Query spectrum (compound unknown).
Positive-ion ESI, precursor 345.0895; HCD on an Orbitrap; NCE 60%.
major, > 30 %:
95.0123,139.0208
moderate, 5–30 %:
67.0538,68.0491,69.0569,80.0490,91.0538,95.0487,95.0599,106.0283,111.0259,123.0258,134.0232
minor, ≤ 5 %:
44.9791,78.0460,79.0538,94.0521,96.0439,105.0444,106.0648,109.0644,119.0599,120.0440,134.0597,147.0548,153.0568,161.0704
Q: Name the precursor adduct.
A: [M+H]+
Q: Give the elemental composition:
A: C17H16N2O4S
Q: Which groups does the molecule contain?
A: aniline nitrogen; benzene ring; furan
Q: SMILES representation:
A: o1c(-c2ccco2)nc(S(=O)(=O)c2ccc(C)cc2)c1NC1CC1
